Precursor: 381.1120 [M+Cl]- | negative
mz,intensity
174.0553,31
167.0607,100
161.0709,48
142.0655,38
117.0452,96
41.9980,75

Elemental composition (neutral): C20H18N4O2
What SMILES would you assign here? CC(=O)Nc1ccc(C=NNC(=O)c2cc3ccccc3nc2C)cc1
Instrument: Orbitrap ID-X
Energy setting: 60% (normalized)
